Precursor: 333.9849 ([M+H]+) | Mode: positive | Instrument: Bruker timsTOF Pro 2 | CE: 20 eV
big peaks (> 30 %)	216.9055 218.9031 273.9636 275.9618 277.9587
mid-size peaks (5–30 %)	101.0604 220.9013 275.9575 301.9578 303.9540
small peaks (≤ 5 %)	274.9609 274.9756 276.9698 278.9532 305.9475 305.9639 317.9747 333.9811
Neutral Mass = 332.9767
Precursor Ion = C12H14BrClNO3+
Fragments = 301.9578 C11H10BrClNO2+, 273.9636 C10H10BrClNO+, 216.9055 C7H3BrClO+, 101.0604 C5H9O2+
Neutral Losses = CH4O (methanol) to 301.9578
Formula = C12H13BrClNO3
Rdbe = 6
Groups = ester; amide; methoxy; benzene ring; aryl chloride; aryl bromide
Smiles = COC(=O)C(C)(C)NC(=O)c1cc(Br)ccc1Cl
